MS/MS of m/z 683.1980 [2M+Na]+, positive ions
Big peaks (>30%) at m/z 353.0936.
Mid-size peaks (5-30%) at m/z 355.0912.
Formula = C17H18N2O3S
Instrument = Bruker timsTOF Pro 2
Collision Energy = 40 eV
Ccs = 252.5
